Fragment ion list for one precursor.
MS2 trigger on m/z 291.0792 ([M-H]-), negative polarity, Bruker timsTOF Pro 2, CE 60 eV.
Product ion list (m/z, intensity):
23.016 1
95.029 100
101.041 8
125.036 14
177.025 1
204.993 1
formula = C14H13FN2O4
name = 3-(4-fluorophenyl)-3-[(3-methyl-1,2-oxazol-5-yl)formamido]propanoic acid
smiles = Cc1cc(C(=O)NC(CC(=O)O)c2ccc(F)cc2)on1
